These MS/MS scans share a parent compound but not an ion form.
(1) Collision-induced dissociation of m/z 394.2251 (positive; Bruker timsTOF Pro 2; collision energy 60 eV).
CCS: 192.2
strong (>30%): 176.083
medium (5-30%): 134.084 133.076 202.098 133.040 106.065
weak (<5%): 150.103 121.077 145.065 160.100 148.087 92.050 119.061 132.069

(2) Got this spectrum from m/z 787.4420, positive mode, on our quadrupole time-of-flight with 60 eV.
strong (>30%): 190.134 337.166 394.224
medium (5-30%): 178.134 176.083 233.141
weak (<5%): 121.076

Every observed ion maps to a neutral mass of 393.2178 from 394.2251 as [M+H]+, 393.2174 from 787.4420 as [2M+H]+.
Suggest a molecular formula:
C22H27N5O2
Annotate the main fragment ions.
from the [2M+H]+ precursor, 394.224 C22H28N5O2+, 337.166 C19H21N4O2+, 190.134 C11H16N3+, 178.134 C10H16N3+, 176.083 C9H10N3O+
Structure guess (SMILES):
CC(NC(=O)NCc1ccc(N2CCN(C)CC2)nc1)c1cc2ccccc2o1
